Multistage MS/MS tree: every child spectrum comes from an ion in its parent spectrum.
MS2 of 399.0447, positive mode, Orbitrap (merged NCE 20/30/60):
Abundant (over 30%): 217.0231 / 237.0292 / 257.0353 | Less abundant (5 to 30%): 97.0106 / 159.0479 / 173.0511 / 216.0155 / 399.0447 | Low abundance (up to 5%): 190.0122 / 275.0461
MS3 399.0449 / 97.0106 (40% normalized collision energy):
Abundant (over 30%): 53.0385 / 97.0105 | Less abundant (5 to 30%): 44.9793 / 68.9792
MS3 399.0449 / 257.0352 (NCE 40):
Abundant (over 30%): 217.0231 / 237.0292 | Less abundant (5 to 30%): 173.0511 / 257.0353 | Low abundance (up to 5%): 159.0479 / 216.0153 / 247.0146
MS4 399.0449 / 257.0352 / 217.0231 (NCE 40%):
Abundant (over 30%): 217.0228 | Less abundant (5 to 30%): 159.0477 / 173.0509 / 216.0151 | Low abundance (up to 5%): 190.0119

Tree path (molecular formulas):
C17H14F3N2O2S2+, minus C12H9F3N2O2S gives C5H5S+
C17H14F3N2O2S2+, minus C6H6O2S gives C11H8F3N2S+, minus F2H2 gives C11H6FN2S+
What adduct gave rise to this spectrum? [M+H]+. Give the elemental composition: C17H13F3N2O2S2. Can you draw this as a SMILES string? O=C(Cc1cccs1)OC1CN(c2nc3c(C(F)(F)F)cccc3s2)C1.
